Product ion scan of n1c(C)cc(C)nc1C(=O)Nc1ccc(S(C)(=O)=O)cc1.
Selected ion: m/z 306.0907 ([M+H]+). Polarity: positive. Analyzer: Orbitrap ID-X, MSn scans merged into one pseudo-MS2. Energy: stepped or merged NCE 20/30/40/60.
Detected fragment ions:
42.034 -> I=22
53.039 -> I=4
66.034 -> I=7
67.029 -> I=9
67.042 -> I=8
82.065 -> I=38
107.060 -> I=10 C6H7N2+
109.076 -> I=15 C6H9N2+
125.071 -> I=100
153.066 -> I=6
288.080 -> I=18 C14H14N3O2S+
306.091 -> I=45 C14H16N3O3S+
